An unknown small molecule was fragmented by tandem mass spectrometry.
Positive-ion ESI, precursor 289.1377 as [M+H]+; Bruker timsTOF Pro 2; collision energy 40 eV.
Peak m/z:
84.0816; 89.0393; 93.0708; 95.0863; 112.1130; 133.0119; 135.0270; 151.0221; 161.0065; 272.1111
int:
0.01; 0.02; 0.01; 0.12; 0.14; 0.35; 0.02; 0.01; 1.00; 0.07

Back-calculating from [M+H]+, 289.1377 - 1.0073 yields a neutral mass of 288.1304 Da.
formula_candidates=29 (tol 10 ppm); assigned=C16H20N2OS; error=+2.7 ppm; rdbe=8
Peak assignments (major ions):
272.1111 C16H18NOS+, loss of ammonia (H3N)
161.0065 C9H5OS+, loss of C7H16N2
133.0119 C8H5S+, loss of C8H16N2O
112.1130 C7H14N+, loss of C9H7NOS
95.0863 C7H11+, loss of C9H10N2OS
Give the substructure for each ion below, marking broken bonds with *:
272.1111 *C(C)C1CCCCN1C(=O)c1ccc2sccc2c1
161.0065 *C(=O)c1ccc2sccc2c1
133.0119 *c1ccc2sccc2c1
Top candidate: 1-[1-(1-benzothiophene-5-carbonyl)piperidin-2-yl]ethan-1-amine, C16H20N2OS, SMILES CC(N)C1CCCCN1C(=O)c1ccc2sccc2c1
